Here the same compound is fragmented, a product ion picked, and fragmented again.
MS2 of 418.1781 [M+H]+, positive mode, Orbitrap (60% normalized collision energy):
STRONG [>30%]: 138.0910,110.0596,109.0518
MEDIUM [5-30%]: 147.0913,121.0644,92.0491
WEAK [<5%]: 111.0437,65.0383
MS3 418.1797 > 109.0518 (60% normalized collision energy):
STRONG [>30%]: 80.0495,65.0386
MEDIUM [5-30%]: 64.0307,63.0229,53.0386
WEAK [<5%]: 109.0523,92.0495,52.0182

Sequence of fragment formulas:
C21H28N3O4S+ -(C15H21N2O3S)-> C6H7NO+
Formula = C21H27N3O4S
Smiles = CCCS(=O)(=O)N1CCCc2cc(NC(=O)Nc3ccccc3OCC)ccc21
